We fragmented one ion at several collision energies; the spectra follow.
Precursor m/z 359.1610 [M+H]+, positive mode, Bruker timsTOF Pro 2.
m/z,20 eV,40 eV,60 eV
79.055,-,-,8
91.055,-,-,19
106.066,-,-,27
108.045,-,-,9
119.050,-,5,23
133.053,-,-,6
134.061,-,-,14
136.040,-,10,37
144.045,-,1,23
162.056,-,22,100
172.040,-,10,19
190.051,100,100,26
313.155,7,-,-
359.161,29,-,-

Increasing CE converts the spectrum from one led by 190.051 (C10H8NO3+) to one led by 162.056 (C9H8NO2+).
1. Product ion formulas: 190.051 C10H8NO3+; 172.040 C10H6NO2+; 162.056 C9H8NO2+; 144.045 C9H6NO+; 136.040 C7H6NO2+; 134.061 C8H8NO+; 119.050 C8H7O+; 106.066 C7H8N+
2. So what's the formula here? C19H22N2O5
3. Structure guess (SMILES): CC1Oc2c(cccc2C(=O)N2C(C(=O)O)CC3CCCCC32)NC1=O
